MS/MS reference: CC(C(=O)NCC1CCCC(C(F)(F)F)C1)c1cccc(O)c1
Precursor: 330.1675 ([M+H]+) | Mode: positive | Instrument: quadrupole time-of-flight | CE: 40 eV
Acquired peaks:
- Major [above 30% of base peak]: 121.0653 [C8H9O+]
- Moderate [5-30%]: 77.0393	91.0550	93.0705	103.0549	125.0766 [C8H10F+]	145.0830 [C8H11F2+]
- Minor [below 5%]: 182.1154 [C8H15F3N+]
